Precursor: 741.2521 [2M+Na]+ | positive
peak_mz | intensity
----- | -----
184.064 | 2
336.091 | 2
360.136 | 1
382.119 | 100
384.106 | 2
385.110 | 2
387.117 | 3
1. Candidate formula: C18H21N3O3S
2. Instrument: Bruker timsTOF Pro 2
3. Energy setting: 40 eV
4. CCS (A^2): 256.9
